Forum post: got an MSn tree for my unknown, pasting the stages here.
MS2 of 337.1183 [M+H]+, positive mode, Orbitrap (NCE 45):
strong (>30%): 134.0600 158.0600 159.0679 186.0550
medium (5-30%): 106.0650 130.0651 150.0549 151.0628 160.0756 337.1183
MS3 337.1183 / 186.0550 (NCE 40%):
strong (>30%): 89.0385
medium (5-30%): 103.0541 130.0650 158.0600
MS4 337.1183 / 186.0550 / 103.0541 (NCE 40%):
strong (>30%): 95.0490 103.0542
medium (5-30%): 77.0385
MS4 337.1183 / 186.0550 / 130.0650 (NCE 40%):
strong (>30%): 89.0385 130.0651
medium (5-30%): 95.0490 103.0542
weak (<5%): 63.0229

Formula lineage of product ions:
C19H17N2O4+, minus C8H9NO2 gives C11H8NO2+, minus C3HNO2 gives C8H7+
C19H17N2O4+, minus C8H9NO2 gives C11H8NO2+, minus C2O2 gives C9H8N+
Formula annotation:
C19H16N2O4
Record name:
CeMMEC13
Structure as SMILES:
Cn1c(=O)cc(C(=O)Nc2ccc3c(c2)OCCO3)c2ccccc21
